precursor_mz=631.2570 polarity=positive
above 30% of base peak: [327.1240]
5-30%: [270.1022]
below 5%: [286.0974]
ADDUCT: [2M+Na]+
NEUTRAL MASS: 304.1336
FORMULA: C15H17FN4O2
INSTRUMENT: Bruker timsTOF Pro 2
COLLISION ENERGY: stepped 20/40/60 eV
CCS: 239.3
